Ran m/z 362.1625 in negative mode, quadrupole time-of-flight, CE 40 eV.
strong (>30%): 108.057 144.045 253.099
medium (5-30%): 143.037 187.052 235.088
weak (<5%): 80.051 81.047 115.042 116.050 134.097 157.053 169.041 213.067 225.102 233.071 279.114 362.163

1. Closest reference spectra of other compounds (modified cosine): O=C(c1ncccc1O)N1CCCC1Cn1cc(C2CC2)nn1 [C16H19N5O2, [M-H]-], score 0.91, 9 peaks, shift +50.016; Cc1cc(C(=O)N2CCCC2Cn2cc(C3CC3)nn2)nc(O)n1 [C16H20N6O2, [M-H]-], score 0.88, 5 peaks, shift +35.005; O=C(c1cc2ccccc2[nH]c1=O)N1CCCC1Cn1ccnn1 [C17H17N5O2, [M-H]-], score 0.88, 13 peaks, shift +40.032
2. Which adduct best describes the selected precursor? [M-H]-
3. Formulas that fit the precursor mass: C20H21N5O2 (+0.7 ppm), C12H26ClN9S (-6.2 ppm), C14H26ClN5O4 (+6.7 ppm), C9H27Cl2N9O2 (+9.1 ppm); 55 CHNOPSFCl formulas within 10 ppm
4. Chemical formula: C20H21N5O2
5. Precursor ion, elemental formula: C20H20N5O2-
6. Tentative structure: O=C(c1cc2ccccc2[nH]c1=O)N1CCCC1Cn1cc(C2CC2)nn1
7. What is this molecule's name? 3-[(2S)-2-[(4-cyclopropyl-1H-1,2,3-triazol-1-yl)methyl]pyrrolidine-1-carbonyl]-1,2-dihydroquinolin-2-one
